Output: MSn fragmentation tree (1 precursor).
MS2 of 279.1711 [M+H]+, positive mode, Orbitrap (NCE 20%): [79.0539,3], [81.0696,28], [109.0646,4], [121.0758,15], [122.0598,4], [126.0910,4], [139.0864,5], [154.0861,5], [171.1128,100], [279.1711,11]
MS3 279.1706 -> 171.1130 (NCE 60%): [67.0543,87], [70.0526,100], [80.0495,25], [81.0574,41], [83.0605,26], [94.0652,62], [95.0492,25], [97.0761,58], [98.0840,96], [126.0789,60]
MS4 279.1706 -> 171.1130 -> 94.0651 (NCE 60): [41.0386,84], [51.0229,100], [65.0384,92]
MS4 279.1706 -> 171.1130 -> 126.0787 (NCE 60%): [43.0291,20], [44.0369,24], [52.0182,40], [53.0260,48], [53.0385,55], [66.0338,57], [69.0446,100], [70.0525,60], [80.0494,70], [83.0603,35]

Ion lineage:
C15H23N2O3+ -(C7H8O)-> C8H15N2O2+ -(C2H5O)-> C6H10N2O+
{"formula": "C15H22N2O3", "smiles": "COCC1(c2noc(C3CC3C3CC3)n2)CCOCC1", "name": "5-[(1R,2S)-[1,1'-bi(cyclopropane)]-2-yl]-3-[4-(methoxymethyl)oxan-4-yl]-1,2,4-oxadiazole"}
